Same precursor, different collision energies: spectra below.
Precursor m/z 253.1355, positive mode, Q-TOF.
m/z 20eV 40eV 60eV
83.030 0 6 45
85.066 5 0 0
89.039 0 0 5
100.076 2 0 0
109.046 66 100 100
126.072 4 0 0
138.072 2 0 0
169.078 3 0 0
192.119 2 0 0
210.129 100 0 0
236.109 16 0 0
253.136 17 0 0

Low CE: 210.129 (C12H17FNO+) most intense. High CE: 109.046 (C7H6F+) most intense.
1. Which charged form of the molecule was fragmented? [M+H]+
2. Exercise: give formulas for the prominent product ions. 236.109 C13H15FNO2+, 210.129 C12H17FNO+, 109.046 C7H6F+
3. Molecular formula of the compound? C13H17FN2O2
4. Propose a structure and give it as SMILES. NC(=O)N(Cc1cccc(F)c1)CC1CCCO1
